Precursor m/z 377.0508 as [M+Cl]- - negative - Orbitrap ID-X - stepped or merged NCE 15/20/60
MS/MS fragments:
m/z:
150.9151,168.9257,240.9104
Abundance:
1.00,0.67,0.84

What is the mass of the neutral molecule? 342.0812. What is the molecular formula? C12H14N4O8. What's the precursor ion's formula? C12H14ClN4O8-. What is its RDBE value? 8.
